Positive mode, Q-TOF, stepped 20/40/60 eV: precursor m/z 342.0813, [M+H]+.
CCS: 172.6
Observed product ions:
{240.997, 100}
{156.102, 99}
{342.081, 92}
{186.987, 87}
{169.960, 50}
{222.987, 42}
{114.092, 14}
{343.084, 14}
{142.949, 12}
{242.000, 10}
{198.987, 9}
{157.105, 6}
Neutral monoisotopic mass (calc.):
341.0739
Elemental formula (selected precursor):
C14H21BrN3O2+
Q: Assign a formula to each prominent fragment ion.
240.997 C9H10BrN2O+, 222.987 C9H8BrN2+, 198.987 C7H8BrN2+, 186.987 C6H8BrN2+, 169.960 C6H5BrN+, 156.102 C8H14NO2+, 114.092 C6H12NO+
How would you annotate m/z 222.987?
C9H8BrN2+
The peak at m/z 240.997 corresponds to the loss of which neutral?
C5H11NO
Which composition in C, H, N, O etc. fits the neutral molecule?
C14H20BrN3O2
What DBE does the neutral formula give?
6
What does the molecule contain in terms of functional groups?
amide; pyridine; aryl bromide
Any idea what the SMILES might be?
CC(C)(C)C(=O)NCCC(=O)Nc1ccc(Br)c(C)n1
